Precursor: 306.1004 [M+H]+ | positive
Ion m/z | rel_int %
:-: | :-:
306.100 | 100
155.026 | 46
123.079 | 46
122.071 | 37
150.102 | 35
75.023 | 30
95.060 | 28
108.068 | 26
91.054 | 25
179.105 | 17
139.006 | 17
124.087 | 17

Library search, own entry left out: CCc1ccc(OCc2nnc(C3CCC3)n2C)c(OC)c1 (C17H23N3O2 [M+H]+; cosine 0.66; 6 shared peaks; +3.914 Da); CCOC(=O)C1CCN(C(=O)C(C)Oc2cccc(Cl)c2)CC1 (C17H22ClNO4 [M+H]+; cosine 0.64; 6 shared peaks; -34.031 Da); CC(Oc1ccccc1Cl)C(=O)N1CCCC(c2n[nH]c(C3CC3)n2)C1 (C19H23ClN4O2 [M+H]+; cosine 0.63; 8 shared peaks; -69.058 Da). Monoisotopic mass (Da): 305.0931. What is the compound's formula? C15H16ClN3O2. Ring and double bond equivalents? 9. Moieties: amide, benzene ring, pyrimidine, aryl chloride. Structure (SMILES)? Clc1cccc(OC(C)C(=O)NCc2cc(C)ncn2)c1. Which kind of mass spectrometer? Orbitrap ID-X, MSn scans merged into one pseudo-MS2. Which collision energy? stepped or merged NCE 20/30/40/60.
